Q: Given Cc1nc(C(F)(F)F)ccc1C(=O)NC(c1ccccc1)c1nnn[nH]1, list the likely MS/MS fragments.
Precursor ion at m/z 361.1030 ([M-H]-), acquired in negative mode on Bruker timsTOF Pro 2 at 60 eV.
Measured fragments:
68.9954 7
101.0381 4
112.0192 7
116.0509 6
117.0335 5
117.0379 6
125.0167 4
126.0168 5
160.0383 100
213.0288 7
